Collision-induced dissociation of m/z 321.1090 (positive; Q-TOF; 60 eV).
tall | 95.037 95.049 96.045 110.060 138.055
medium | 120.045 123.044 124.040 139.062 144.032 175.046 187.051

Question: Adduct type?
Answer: [M+H]+
Question: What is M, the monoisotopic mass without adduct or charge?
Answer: 320.1008
Question: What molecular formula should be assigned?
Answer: C15H16N2O6
Question: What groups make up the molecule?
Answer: ester, amide, methoxy, benzene ring
Question: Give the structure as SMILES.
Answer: CCOc1ccc(OC)cc1NC(=O)c1cc(C(=O)OC)on1
